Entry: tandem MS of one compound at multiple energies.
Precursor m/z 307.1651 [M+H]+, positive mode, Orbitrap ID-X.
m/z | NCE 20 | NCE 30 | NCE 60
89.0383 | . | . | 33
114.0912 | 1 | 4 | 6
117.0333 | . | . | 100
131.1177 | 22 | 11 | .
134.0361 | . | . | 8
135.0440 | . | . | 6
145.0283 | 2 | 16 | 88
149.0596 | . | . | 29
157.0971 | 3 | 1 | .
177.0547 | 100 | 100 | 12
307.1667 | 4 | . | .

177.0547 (C10H9O3+) is most intense at low collision energy but is overtaken by 117.0333 (C8H5O+) at high collision energy.
Main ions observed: 177.0547 C10H9O3+; 149.0596 C9H9O2+; 145.0283 C9H5O2+; 131.1177 C6H15N2O+; 117.0333 C8H5O+; 89.0383 C7H5+. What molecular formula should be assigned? C16H22N2O4. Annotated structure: COc1cc(C=CC(=O)NCCCCNC(C)=O)ccc1O.
